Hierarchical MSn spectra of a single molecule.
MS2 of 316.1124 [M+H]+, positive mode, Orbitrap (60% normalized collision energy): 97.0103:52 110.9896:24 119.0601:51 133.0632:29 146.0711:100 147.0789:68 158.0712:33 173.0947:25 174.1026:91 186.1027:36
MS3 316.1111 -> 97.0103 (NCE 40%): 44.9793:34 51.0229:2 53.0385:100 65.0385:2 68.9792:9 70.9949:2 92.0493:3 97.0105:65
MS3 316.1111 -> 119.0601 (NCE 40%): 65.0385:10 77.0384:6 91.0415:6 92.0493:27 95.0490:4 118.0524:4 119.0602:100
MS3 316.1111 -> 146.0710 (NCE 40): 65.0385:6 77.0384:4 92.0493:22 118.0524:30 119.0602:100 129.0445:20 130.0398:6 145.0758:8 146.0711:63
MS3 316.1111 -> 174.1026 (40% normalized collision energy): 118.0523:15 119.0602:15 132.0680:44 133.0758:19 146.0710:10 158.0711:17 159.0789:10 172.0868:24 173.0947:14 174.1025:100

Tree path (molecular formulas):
C16H18N3O2S+ -(C11H13N3O2)-> C5H5S+
C16H18N3O2S+ -(C9H11NO2S)-> C7H7N2+
C16H18N3O2S+ -(C8H10O2S)-> C8H8N3+
C16H18N3O2S+ -(C6H6O2S)-> C10H12N3+
{"formula": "C16H17N3O2S", "name": "2-{2-[(3-hydroxypropyl)amino]-1H-benzimidazol-1-yl}-1-(2-thienyl)ethanone", "smiles": "O=C(Cn1c(NCCCO)nc2ccccc21)c1cccs1"}
